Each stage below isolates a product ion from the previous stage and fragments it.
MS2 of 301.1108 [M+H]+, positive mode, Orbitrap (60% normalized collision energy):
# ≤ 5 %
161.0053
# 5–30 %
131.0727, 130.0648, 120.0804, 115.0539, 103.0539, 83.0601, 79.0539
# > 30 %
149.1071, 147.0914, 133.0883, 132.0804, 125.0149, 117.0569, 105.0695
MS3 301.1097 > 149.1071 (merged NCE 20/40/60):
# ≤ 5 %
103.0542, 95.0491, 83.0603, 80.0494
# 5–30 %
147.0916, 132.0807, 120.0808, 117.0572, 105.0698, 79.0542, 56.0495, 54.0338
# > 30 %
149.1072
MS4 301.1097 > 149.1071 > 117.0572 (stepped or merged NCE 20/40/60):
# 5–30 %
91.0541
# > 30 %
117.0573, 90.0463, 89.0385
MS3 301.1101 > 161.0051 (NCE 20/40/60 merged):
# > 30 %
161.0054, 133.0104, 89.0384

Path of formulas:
C17H18ClN2O+ -(C8H5ClO)-> C9H13N2+ -(CH6N)-> C8H7N+
formula	C17H17ClN2O
smiles	O=C(Cc1ccc(Cl)cc1)NCc1cncc(C2CC2)c1
name	2-(4-chlorophenyl)-N-[(5-cyclopropylpyridin-3-yl)methyl]acetamide
